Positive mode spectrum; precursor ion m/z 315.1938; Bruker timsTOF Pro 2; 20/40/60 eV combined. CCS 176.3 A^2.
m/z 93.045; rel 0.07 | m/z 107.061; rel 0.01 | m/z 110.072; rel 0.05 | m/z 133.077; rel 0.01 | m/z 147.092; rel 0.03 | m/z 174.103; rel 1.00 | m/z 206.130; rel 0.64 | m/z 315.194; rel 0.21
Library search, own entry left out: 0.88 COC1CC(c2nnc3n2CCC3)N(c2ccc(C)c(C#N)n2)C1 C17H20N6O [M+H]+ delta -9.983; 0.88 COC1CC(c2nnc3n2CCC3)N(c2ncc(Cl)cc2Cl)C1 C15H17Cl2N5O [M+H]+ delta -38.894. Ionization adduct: [M+H]+. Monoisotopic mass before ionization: 314.1855. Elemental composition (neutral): C16H22N6O. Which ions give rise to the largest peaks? 206.130 C11H16N3O+; 174.103 C10H12N3+; 93.045 C5H5N2+. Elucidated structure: COC1CC(c2nnc3n2CCC3)N(c2ncc(C)c(C)n2)C1.
